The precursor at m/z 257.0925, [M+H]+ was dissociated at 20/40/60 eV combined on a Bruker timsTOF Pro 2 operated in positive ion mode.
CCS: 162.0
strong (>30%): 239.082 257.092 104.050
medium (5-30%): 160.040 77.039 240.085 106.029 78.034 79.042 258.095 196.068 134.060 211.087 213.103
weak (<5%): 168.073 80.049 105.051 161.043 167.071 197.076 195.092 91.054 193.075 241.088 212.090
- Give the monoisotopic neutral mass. 256.0848
- Identify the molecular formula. C14H12N2O3
- Number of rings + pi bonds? 10
- Best-matching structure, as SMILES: Cc1ccc(NC(=O)c2cccnc2)c(C(=O)O)c1
- Compound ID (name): 5-methyl-2-(pyridine-3-amido)benzoic acid
